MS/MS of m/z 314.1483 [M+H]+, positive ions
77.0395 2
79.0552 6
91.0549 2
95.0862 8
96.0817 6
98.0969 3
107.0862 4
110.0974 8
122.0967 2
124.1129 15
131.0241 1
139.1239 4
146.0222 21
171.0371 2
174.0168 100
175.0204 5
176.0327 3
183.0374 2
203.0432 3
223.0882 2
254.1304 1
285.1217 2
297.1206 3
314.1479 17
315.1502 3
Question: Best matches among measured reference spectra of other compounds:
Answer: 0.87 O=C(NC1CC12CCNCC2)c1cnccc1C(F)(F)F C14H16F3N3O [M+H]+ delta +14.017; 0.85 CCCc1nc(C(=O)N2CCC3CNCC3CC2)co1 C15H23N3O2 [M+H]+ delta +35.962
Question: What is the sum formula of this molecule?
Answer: C15H18F3N3O
Question: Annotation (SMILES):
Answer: O=C(c1cnccc1C(F)(F)F)N1CCC2(CCCNC2)C1
Question: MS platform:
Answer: Bruker timsTOF Pro 2
Question: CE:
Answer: 40 eV
Question: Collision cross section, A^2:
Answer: 185.3
